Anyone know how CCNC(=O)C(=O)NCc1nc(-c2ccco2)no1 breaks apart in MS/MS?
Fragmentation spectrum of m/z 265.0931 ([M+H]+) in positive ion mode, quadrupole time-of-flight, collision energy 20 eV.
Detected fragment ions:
+++ (30-100%) at m/z 166.062	129.066	192.041	220.035.
++ (5-30%) at m/z 164.047	138.067	265.093.
+ (0-5%) at m/z 109.038.
Collision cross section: 156.0
